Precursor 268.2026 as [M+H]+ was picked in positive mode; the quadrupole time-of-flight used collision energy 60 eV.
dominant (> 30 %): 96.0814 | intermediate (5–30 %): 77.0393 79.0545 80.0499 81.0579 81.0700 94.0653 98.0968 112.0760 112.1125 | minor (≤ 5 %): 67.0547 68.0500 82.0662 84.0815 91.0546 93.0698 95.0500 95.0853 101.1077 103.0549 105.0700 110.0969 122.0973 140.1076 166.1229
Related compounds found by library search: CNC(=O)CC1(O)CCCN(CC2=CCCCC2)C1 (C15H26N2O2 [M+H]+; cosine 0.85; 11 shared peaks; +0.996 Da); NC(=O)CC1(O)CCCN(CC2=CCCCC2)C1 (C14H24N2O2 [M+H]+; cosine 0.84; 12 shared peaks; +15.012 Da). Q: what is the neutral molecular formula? C14H25N3O2. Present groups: amide; lactam; secondary amine; piperazine. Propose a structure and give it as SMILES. C1CC(CC(=O)N2CCNC(=O)C2(C)C)CCCN1.
